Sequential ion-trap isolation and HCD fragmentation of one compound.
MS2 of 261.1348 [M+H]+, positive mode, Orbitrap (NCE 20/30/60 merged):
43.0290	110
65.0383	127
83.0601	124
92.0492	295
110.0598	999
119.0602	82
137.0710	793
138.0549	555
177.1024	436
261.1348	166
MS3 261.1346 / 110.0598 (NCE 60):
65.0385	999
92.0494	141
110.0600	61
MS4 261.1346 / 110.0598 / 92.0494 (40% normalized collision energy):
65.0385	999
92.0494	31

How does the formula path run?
C13H17N4O2+, minus C7H9N3O gives C6H8NO+, minus H2O gives C6H6N+
{"formula": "C13H16N4O2", "smiles": "O=C(NC(C)(C)c1noc(C)n1)c1cccc(C)n1"}
